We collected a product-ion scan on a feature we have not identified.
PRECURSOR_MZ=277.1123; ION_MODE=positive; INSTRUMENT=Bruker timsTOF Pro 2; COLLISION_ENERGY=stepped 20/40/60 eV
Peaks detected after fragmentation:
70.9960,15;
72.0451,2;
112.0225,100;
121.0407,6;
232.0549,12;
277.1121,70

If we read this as [M+H]+, the neutral should be 277.1123 - 1.0073 = 276.1050 Da.
24 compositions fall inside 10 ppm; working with C13H16N4OS (+2.0 ppm; RDBE 8).
Which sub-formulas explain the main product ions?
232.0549 C11H10N3OS+, loss of dimethylamine or ethylamine (C2H7N)
121.0407 C6H5N2O+, loss of C7H12N2S
112.0225 C5H6NS+, loss of C8H11N3O
Candidate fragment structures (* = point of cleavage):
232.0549 *C(=O)c1ccc(NCc2csc(C)n2)nc1
121.0407 *Nc1ccc(C(*)=O)cn1
112.0225 *Cc1csc(C)n1
Hit: N,N-dimethyl-6-{[(2-methyl-1,3-thiazol-4-yl)methyl]amino}pyridine-3-carboxamide, C13H16N4OS, Cc1nc(CNc2ccc(C(=O)N(C)C)cn2)cs1
